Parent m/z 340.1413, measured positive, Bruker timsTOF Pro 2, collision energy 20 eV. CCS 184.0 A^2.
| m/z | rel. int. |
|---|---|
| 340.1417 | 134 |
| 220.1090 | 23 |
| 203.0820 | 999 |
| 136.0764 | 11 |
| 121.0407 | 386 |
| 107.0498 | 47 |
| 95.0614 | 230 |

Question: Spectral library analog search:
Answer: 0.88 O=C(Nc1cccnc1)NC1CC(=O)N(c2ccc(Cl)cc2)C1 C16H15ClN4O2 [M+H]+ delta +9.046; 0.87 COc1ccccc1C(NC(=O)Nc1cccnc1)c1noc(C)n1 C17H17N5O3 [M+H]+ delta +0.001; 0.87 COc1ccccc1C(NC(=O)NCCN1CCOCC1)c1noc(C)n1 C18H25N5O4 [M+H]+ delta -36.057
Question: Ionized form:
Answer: [M+H]+
Question: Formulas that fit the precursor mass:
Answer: C15H22N3O4P (-2.3 ppm), C17H17N5O3 (+2.6 ppm), C16H22ClN3O3 (-2.8 ppm), C14H27ClNO4P (-7.7 ppm), C14H18F5N3O (-8.8 ppm); 47 CHNOPSFCl formulas within 10 ppm
Question: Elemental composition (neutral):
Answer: C17H17N5O3
Question: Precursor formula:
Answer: C17H18N5O3+
Question: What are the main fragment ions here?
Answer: 203.0820 C11H11N2O2+; 121.0407 C6H5N2O+; 107.0498 C7H7O+; 95.0614 C5H7N2+
Question: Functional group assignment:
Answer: methoxy, urea, benzene ring, pyridine
Question: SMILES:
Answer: COc1ccccc1C(NC(=O)Nc1ccncc1)c1noc(C)n1
